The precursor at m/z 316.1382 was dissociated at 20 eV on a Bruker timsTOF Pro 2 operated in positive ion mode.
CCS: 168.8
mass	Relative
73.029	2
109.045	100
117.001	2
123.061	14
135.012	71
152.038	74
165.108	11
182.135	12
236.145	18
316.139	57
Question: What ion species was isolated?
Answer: [M+H]+
Question: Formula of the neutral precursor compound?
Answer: C15H22FNO3S
Question: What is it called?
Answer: N-[1-(4-fluorophenyl)-3-methylbutan-2-yl]-3-methanesulfonylpropanamide
Question: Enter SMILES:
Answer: CC(C)C(Cc1ccc(F)cc1)NC(=O)CCS(C)(=O)=O
